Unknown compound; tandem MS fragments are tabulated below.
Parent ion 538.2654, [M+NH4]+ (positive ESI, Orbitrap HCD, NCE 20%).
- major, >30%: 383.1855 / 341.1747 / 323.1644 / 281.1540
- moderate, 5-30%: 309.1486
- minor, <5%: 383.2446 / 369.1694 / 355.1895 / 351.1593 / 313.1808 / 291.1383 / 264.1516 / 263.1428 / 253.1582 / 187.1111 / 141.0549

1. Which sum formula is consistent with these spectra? C27H36O10
2. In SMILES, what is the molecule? C1(OC(C)=O)CC(OC(C)=O)C2(C)c3c(O)cc(C(C)C)cc3C(O)C(OC(C)=O)C2C1(C)C(=O)OC
